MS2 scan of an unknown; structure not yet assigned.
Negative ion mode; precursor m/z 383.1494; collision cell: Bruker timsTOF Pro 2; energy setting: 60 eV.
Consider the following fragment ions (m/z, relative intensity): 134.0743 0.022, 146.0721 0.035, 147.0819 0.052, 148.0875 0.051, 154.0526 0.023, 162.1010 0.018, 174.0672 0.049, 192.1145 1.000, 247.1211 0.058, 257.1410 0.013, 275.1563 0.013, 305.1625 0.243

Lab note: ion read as [M+Cl]-, so M = 383.1494 - 34.9694 = 348.1800 Da.
Accurate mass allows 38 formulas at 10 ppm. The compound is C17H24N4O4 (+0.7 ppm, 8 rings plus double bonds).
How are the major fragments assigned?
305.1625 C15H21N4O3-, loss of C2H3ClO
192.1145 C10H14N3O-, loss of C7H10ClNO3
174.0672 C9H8N3O-, loss of C8H16ClNO3
148.0875 C8H10N3-, loss of C9H14ClNO4
146.0721 C8H8N3-, loss of C9H16ClNO4
Cleaved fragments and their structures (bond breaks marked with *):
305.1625 *N1CCOCC1C(=O)Nc1ccc(N2CCOCC2)nc1C
192.1145 *Nc1ccc(N2CCOCC2)nc1C
174.0672 *Nc1ccc(N2CCOCC2)nc1*
This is 4-acetyl-N-[2-methyl-6-(morpholin-4-yl)pyridin-3-yl]morpholine-3-carboxamide (C17H24N4O4): CC(=O)N1CCOCC1C(=O)Nc1ccc(N2CCOCC2)nc1C
The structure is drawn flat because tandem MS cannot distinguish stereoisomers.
